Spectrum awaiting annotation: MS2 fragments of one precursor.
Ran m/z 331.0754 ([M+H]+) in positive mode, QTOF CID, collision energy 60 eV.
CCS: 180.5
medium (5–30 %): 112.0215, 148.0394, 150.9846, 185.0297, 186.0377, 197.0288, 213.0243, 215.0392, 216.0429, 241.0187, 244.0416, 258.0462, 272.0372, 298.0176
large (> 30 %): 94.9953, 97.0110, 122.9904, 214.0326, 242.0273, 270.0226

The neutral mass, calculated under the [M+H]+ assumption, is 331.0754 - 1.0073 = 330.0681 Da.
Within 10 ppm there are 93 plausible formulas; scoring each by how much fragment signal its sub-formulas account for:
C9H14N8O2S2 0.0 ppm, 96%
C14H8F2N6O2 +1.3 ppm, 83%
C16H14N2O4S +2.1 ppm, 98%
C12H13F2N4O3P -3.7 ppm, 85%
Since C16H14N2O4S explains more fragment intensity than any rival, it was chosen (+2.1 ppm, RDBE 11).
Product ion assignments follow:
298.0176 C15H8NO4S+, loss of CH7N
272.0372 C14H10NO3S+, loss of C2H5NO
270.0226 C14H8NO3S+, loss of C2H7NO
258.0462 C13H10N2O2S+, loss of C3H5O2
244.0416 C13H10NO2S+, loss of C3H5NO2
242.0273 C13H8NO2S+, loss of C3H7NO2
241.0187 C13H7NO2S+, loss of C3H8NO2
Structure: c1(OC)ccc(-c2nc(-c3cc(C(N)=O)co3)cs2)cc1OC (C16H14N2O4S).
Other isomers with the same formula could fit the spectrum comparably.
